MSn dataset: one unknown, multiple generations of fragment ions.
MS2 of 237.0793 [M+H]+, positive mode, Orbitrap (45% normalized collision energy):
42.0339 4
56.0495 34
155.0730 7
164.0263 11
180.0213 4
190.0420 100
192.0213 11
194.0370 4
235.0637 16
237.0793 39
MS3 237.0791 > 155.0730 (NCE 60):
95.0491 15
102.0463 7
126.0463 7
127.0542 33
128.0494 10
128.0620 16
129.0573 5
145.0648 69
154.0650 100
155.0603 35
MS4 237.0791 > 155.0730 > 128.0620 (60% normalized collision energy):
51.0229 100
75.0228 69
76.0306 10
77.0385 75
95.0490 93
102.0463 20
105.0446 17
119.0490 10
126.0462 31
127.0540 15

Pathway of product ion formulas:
C12H14ClN2O+ -(CH5ClNO)-> C11H9N+ -(CHN)-> C10H8+
So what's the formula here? C12H13ClN2O. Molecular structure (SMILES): O=C1Nc2cc(Cl)ccc2C12CCNCC2.
